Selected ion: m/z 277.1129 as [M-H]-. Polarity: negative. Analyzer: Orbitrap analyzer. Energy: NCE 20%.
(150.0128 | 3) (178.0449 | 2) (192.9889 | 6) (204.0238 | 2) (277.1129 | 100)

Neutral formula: C13H18N4OS
In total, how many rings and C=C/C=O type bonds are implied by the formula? 7
Q: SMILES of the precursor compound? CC(Nc1ncnc2ccsc12)C(=O)NC(C)(C)C
